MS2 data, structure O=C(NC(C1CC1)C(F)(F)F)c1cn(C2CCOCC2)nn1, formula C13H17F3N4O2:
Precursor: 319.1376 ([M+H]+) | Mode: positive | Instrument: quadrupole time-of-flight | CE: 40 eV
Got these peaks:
m/z 68.013,9 77.021,19[C3H3F2+] 80.050,6[C5H6N+] 82.065,13[C5H8N+] 83.029,9[C5H4F+] 83.050,9[C5H7O+] 85.040,32 85.066,87[C5H9O+] 94.066,7 96.020,100 98.022,33[C2H3F3N+] 103.036,78[C5H5F2+] 106.066,7 123.042,10[C5H6F3+] 142.047,11 144.064,6 150.067,26 164.072,6 180.077,33[C8H10N3O2+] 207.074,9.
